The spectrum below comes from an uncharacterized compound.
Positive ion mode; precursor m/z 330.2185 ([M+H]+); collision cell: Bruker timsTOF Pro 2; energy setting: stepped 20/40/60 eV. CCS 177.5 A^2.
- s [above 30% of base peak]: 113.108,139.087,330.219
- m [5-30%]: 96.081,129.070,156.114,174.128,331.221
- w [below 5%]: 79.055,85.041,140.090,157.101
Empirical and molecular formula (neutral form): C19H27N3O2
Give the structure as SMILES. CCC1(CNC(=O)N2CC3CCC2CN3)OCCc2ccccc21
